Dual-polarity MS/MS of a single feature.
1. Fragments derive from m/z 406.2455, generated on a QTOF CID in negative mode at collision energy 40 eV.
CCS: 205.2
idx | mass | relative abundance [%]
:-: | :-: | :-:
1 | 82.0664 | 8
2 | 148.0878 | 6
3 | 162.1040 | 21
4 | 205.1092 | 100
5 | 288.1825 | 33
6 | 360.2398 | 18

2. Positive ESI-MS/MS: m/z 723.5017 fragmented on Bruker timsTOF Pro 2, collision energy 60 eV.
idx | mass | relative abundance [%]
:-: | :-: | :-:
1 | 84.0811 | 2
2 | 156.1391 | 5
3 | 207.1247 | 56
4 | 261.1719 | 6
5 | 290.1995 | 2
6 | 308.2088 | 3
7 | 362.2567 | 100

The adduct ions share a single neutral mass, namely 361.2473 from 406.2455 as [M+HCOO]-, 361.2472 from 723.5017 as [2M+H]+.
{"formula": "C19H31N5O2", "fragments": "from the [M+HCOO]- precursor, 360.2398 C19H30N5O2-, 288.1825 C15H22N5O-, 205.1092 C10H13N4O-, 162.1040 C9H12N3-, 82.0664 C5H8N-", "smiles": "CC(C)c1nnc2n1CC(NC(=O)N1CCCC(OC3CCC3)C1)CC2"}
